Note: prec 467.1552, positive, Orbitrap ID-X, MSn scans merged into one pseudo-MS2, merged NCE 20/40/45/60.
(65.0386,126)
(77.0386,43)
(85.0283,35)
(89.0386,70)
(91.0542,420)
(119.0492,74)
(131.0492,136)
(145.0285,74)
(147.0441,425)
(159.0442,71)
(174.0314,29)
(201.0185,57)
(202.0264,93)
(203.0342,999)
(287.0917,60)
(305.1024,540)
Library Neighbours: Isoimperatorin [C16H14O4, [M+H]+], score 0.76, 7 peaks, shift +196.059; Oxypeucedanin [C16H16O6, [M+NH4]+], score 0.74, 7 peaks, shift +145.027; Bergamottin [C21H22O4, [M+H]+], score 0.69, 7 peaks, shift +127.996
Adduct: [M+H]+
Formula: C22H26O11
Neutral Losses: C6H10O5 (an anhydrohexose) to 305.1024
Diagnostic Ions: 77.0386 = phenyl
Class: Furanocoumarins
Groups: alcohol, glycoside, benzene ring, furan
Smiles: C(Oc1c2ccoc2cc2oc(=O)ccc12)C(O)C(C)(C)OC1OC(CO)C(O)C(O)C1O
Reported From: Prangos pabularia
